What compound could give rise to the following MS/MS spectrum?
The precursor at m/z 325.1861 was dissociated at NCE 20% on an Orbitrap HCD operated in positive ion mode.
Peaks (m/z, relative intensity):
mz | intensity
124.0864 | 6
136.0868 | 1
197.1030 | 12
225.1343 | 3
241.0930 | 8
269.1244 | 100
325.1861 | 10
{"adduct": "[M+H]+", "formula": "C15H24N4O4", "smiles": "CCOC(=O)n1nc(N)c2c1C(C)(C)N(C(=O)OC(C)(C)C)C2"}
